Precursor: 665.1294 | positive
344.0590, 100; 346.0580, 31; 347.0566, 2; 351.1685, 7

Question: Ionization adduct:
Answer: [2M+Na]+
Question: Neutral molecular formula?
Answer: C15H16ClN3OS
Question: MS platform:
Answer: Bruker timsTOF Pro 2
Question: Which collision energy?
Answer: 20 eV
Question: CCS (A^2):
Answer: 245.6
